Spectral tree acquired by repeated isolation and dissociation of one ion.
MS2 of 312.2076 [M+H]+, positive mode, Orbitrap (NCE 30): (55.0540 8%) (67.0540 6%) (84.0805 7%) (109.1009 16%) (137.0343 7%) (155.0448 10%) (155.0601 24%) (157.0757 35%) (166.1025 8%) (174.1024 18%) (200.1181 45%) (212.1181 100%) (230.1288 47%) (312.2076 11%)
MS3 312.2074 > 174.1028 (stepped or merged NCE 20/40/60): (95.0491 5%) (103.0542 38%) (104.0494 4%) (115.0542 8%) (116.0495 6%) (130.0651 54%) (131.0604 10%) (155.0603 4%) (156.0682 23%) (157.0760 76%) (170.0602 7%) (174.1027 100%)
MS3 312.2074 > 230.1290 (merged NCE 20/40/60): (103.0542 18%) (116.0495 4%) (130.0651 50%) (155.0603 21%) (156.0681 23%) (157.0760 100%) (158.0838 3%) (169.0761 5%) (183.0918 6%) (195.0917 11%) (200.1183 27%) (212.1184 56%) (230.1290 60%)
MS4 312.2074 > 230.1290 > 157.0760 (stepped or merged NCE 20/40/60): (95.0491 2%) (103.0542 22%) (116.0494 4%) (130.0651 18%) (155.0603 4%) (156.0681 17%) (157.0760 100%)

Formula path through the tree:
C19H26N3O+ -(C9H14O)-> C10H12N3+
C19H26N3O+ -(C6H10)-> C13H16N3O+ -(C3H7NO)-> C10H9N2+
{"formula": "C19H25N3O", "smiles": "c1ccc(-n2ccnc2)c(CNC2CCOC3(CCCC3)C2)c1"}
